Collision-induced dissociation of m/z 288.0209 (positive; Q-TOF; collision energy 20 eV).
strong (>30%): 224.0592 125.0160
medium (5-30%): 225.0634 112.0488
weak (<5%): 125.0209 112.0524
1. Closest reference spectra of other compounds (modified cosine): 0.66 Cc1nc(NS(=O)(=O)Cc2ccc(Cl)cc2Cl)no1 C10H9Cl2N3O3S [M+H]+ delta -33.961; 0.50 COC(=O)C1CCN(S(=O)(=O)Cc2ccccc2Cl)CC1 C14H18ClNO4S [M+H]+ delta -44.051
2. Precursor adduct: [M+H]+
3. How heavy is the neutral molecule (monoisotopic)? 287.0131
4. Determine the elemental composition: C10H10ClN3O3S
5. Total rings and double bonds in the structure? 7
6. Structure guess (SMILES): Cn1c(O)nnc1S(=O)(=O)Cc1ccc(Cl)cc1
